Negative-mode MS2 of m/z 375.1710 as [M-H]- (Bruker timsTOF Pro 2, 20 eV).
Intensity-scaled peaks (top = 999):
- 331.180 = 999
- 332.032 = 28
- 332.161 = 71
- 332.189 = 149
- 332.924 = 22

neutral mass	376.1787
candidate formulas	C23H24N2O3 (-1.1 ppm), C14H30ClFN2O6 (+1.7 ppm), C20H25FN2O4 (-4.1 ppm); 79 CHNOPSFCl formulas within 10 ppm
formula	C23H24N2O3
groups	carboxylic acid; amide; benzene ring; indole; piperidine
smiles	Cc1ccc2c(CC(=O)N3CCC(C(=O)O)(c4ccccc4)CC3)c[nH]c2c1
name	1-[2-(6-methyl-1H-indol-3-yl)acetyl]-4-phenylpiperidine-4-carboxylic acid
